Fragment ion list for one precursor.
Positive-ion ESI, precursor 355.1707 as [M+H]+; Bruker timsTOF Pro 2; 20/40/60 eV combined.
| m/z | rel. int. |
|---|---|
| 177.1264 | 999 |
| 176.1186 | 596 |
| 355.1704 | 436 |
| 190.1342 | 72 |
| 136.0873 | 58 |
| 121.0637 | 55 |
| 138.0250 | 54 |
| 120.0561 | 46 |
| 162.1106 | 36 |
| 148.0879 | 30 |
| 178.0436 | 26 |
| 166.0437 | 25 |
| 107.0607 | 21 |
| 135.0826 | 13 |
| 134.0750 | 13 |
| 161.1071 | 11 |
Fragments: 190.1342 C11H16N3+; 177.1264 C10H15N3+; 176.1186 C10H14N3+; 136.0873 C7H10N3+; 121.0637 C6H7N3+; 120.0561 C6H6N3+
Formula: C18H22N6S
Rdbe: 11
Groups: pyridine; piperidine; pyrazole; thiazole
Smiles: Cn1cc(-c2csc(CNc3ccc(N4CCCCC4)cn3)n2)cn1
